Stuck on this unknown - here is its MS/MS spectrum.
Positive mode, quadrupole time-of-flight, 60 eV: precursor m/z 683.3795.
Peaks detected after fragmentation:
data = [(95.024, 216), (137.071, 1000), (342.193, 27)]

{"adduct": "[2M+H]+", "neutral_mass": "341.1852", "precursor_ion": "C36H47N10O4+", "fragments": "137.071 C7H9N2O+; 95.024 C4H3N2O+", "formula": "C18H23N5O2", "rdbe": "10", "groups": "amide, pyridine, piperidine, pyrazole", "smiles": "CC(C)n1cc(C(=O)N2CCC(NC(=O)c3cccnc3)CC2)cn1"}
